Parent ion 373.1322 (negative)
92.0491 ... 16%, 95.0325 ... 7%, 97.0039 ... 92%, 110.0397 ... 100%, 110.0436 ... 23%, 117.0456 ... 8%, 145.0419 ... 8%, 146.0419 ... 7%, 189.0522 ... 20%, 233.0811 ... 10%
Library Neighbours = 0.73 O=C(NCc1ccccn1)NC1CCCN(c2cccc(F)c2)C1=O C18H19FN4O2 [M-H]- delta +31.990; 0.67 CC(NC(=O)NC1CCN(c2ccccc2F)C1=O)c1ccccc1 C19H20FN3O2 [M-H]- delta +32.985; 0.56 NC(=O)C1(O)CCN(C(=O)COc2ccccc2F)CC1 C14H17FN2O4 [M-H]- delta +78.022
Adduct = [M+HCOO]-
Formula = C17H17FN4O2
Rdbe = 11
Groups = lactam; urea; benzene ring; pyridine; aryl fluoride
Smiles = O=C(NCc1cccnc1)NC1CCN(c2ccccc2F)C1=O
Name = 3-[1-(2-fluorophenyl)-2-oxopyrrolidin-3-yl]-1-[(pyridin-3-yl)methyl]urea
Instrument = Bruker timsTOF Pro 2
Collision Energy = 60 eV
Ccs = 203.5
